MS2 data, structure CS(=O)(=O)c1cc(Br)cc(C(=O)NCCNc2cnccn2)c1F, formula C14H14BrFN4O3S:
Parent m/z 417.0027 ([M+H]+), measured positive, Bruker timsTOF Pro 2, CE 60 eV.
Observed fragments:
HIGH, over 30% | 199.928 278.912 [C8H5BrFO3S+]
MID, 5 to 30% | 79.030 95.060 122.073 171.933 173.929 242.970
CCS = 192.4
